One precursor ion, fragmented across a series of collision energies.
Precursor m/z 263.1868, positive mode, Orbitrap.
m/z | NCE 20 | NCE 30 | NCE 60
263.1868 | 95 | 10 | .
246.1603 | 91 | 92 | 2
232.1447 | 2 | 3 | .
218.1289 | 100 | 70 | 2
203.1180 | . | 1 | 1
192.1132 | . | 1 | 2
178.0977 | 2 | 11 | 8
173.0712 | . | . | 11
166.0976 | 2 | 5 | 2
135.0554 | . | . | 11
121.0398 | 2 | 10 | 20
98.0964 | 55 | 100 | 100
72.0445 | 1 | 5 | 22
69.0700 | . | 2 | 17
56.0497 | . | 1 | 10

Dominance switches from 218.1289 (C12H16N3O+) to 98.0964 (C6H12N+) across the collision energy range.
ADDUCT: [M+H]+
FRAGMENTS: 246.1603 C14H20N3O+, 218.1289 C12H16N3O+, 178.0977 C9H12N3O+, 173.0712 C10H9N2O+, 135.0554 C7H7N2O+, 121.0398 C6H5N2O+, 98.0964 C6H12N+, 72.0445 C3H6NO+
FORMULA: C14H22N4O
SMILES: CN(C)C(=O)c1ccc(N2CCC(CCN)C2)nc1
